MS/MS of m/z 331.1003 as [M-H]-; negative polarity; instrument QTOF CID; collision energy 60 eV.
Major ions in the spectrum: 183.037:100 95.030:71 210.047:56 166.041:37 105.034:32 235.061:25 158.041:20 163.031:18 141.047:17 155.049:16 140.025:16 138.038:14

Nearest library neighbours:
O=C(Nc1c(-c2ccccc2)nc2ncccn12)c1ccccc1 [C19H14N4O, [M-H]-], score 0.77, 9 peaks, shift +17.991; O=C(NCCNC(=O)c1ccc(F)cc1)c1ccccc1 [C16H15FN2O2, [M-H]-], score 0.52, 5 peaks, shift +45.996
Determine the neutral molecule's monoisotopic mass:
332.1073
Proposed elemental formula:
C19H13FN4O
For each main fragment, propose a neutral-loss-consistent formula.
235.061 C13H7N4O-; 138.038 C7H5FNO-; 105.034 C7H5O-; 95.030 C6H4F-
SMILES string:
N(C(=O)c1ccc(F)cc1)c1c(-c2ccccc2)nc2ncccn12
